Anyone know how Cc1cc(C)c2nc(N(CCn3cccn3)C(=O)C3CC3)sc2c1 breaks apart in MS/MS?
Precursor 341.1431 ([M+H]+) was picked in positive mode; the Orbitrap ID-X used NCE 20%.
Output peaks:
mz[273.116]=100 [C14H17N4S+] mz[341.143]=14 [C18H21N4OS+] mz[69.033]=7 [C4H5O+] mz[205.080]=7 [C11H13N2S+]
